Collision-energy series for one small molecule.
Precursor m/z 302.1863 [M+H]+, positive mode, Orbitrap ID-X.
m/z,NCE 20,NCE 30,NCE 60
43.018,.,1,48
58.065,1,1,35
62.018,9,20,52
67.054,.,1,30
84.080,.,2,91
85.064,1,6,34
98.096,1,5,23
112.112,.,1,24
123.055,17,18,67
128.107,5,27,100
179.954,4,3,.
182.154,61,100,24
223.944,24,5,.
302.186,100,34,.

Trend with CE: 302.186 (C17H24N3O2+) dominant early, 128.107 (C7H14NO+) dominant late.
fragments: 182.154 C11H20NO+; 128.107 C7H14NO+; 112.112 C7H14N+; 98.096 C6H12N+; 85.064 C5H9O+; 84.080 C5H10N+; 67.054 C5H7+; 58.065 C3H8N+
formula: C17H23N3O2
smiles: c1(OCC2CCCN(CC3CCCO3)C2)cc(C#N)ccn1
